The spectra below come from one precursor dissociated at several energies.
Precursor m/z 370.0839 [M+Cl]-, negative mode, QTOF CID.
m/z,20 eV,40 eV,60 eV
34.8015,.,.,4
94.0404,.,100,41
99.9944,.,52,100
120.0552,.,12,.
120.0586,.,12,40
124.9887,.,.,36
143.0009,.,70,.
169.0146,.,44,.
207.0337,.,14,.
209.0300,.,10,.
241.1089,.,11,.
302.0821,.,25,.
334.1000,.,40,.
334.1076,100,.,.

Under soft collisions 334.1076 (C15H17ClN5O2-) leads; under hard collisions 99.9944 (C4H3ClN-) leads.
Main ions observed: 334.1076 C15H17ClN5O2-; 302.0821 C14H13ClN5O-; 241.1089 C13H13N4O-; 207.0337 C10H8ClN2O-; 143.0009 C5H4ClN2O-; 120.0552 C6H6N3-; 99.9944 C4H3ClN-; 94.0404 C4H4N3-. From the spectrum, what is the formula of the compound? C15H18ClN5O2. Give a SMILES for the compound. COC1CC(CNC(=O)c2cc(Cl)c[nH]2)N(c2ccncn2)C1. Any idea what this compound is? 4-chloro-N-{[(2R,4R)-4-methoxy-1-(pyrimidin-4-yl)pyrrolidin-2-yl]methyl}-1H-pyrrole-2-carboxamide.
